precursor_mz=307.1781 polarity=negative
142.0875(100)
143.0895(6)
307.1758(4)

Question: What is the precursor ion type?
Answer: [M-H]-
Question: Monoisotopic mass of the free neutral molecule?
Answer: 308.1848
Question: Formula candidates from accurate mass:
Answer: C15H24N4O3 (+1.7 ppm), C12H25FN4O4 (-2.0 ppm), C14H29ClN2O3 (-4.2 ppm), C14H28O7 (+6.1 ppm), C13H23F3N4O (+9.7 ppm); 14 CHNOPSFCl formulas within 10 ppm
Question: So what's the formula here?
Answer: C15H24N4O3
Question: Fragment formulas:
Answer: 142.0875 C7H12NO2-
Question: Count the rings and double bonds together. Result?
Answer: 6
Question: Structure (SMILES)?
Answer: CCc1nn(C)cc1CNC(=O)N1CC(C)CC(C(=O)O)C1
Question: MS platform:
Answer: Bruker timsTOF Pro 2
Question: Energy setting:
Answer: 20 eV
Question: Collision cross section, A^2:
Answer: 173.7
